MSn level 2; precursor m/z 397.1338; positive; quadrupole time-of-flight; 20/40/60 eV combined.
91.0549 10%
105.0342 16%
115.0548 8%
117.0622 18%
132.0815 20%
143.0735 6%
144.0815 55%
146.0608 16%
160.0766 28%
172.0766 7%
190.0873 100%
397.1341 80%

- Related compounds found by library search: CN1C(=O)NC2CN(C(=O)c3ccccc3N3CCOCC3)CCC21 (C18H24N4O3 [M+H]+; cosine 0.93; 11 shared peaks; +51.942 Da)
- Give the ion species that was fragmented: [M+H]+
- If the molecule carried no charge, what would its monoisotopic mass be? 396.1256
- Formula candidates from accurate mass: C15H15F3N8O2 (-1.2 ppm), C20H20N4O3S (+2.3 ppm), C17H18F2N4O5 (+5.0 ppm); 169 CHNOPSFCl formulas within 10 ppm
- MolecularFormula: C20H20N4O3S
- Substructures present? amide, methoxy, aniline nitrogen, benzene ring, morpholine
- Compound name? N-[3-(3-methoxyphenyl)-1,2,4-thiadiazol-5-yl]-2-(morpholin-4-yl)benzamide
- Predicted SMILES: COc1cccc(-c2nsc(NC(=O)c3ccccc3N3CCOCC3)n2)c1
